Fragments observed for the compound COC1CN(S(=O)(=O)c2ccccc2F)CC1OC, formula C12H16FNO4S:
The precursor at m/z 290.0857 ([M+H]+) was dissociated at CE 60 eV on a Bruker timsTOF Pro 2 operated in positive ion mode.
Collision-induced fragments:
major (above 30% of base peak): 95.0299 [C6H4F+] 75.0238. moderate (5-30%): 98.0607 [C5H8NO+] 83.0374 [C4H5NO+] 74.0158. minor (below 5%): 123.0361 [C3H9NO2S+] 83.0298 73.0088.
CCS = 154.2
